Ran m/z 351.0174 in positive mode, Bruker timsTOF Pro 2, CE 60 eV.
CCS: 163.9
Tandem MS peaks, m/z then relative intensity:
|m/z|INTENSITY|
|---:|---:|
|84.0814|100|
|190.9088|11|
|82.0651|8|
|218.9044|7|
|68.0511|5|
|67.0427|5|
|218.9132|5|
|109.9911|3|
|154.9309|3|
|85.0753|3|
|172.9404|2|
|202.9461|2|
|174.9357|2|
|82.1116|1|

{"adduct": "[M+H]+", "fragments": "84.0814 C5H10N+; 82.0651 C5H8N+; 68.0511 C4H6N+; 67.0427 C4H5N+", "diagnostic_ions": "84.0814 = tetrahydropyridinium (piperidine type)", "formula": "C12H16BrFN2O2S", "rdbe": "5", "name": "2-bromo-5-fluoro-N-methyl-N-(piperidin-4-yl)benzene-1-sulfonamide", "smiles": "CN(C1CCNCC1)S(=O)(=O)c1cc(F)ccc1Br"}
